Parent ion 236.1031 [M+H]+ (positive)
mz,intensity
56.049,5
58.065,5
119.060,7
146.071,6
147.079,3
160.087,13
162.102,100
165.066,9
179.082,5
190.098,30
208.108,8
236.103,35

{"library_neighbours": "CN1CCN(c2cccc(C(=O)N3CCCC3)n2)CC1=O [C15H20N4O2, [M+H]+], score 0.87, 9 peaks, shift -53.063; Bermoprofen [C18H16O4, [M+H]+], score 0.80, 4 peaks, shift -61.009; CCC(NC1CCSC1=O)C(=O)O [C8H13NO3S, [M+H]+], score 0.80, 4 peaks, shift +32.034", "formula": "C11H13N3O3", "fragments": "208.108 C10H14N3O2+, 190.098 C10H12N3O+, 165.066 C8H9N2O2+, 162.102 C9H12N3+, 160.087 C9H10N3+, 146.071 C8H8N3+, 119.060 C7H7N2+, 56.049 C3H6N+", "neutral_losses": "CO (carbon monoxide) to 208.108; CH2O2 (formic acid (or H2O + CO)) to 190.098", "smiles": "CN1CCN(c2cccc(C(=O)O)n2)CC1=O", "instrument": "Orbitrap ID-X", "collision_energy": "stepped or merged NCE 20/30/60"}
